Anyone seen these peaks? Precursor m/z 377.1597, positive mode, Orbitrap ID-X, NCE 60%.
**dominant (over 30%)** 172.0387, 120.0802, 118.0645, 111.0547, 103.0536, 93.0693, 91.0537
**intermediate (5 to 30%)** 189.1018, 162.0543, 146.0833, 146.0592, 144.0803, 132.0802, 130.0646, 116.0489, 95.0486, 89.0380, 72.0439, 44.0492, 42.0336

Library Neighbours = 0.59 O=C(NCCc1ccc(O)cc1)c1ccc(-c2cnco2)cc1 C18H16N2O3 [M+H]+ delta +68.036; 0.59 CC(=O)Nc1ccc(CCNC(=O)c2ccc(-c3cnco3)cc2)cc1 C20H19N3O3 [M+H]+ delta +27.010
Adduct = [M+H-H2O]+
Candidate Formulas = C15H27ClN4O6 (+2.7 ppm), C21H22N4O4 (-2.8 ppm), C12H24FN8O4P (-3.1 ppm); 63 CHNOPSFCl formulas within 5 ppm
Formula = C21H22N4O4
Fragments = 172.0387 C10H6NO2+; 120.0802 C8H10N+; 118.0645 C8H8N+; 111.0547 C5H7N2O+; 93.0693 C7H9+; 91.0537 C7H7+; 89.0380 C7H5+; 72.0439 C3H6NO+
Groups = amide, alcohol, benzene ring, piperidine, pyrazole
Smiles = Cn1cc2c(n1)C(O)CC1(CCN(C(=O)c3ccc(-c4cnco4)cc3)CC1)O2
